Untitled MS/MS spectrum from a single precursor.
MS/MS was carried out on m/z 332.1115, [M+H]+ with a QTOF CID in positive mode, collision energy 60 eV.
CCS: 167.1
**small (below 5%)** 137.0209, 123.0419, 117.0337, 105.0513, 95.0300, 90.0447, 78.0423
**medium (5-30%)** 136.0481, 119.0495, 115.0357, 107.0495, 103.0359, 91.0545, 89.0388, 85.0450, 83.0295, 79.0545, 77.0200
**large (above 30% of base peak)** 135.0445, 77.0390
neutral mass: 331.1031
precursor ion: C15H17F3NO4+
fragments: 135.0445 C8H7O2+, 107.0495 C7H7O+, 77.0390 C6H5+
diagnostic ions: 91.0545 = benzyl/tropylium, 77.0390 = phenyl
formula: C15H16F3NO4
rdbe: 7
groups: carboxylic acid, amide, benzene ring, trifluoromethyl
smiles: N(Cc1cccc(C(=O)O)c1)C(=O)C1(C(F)(F)F)CCOCC1
